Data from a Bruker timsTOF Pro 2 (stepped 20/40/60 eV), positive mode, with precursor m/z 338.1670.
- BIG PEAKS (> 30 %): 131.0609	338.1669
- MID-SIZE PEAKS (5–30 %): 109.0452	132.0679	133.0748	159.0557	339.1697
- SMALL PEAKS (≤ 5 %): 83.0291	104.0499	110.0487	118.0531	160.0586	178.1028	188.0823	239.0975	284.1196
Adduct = [M+H]+
Formula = C20H20FN3O
Smiles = O=C(Cc1c[nH]c2ncccc12)N(Cc1ccc(F)cc1)CC1CC1
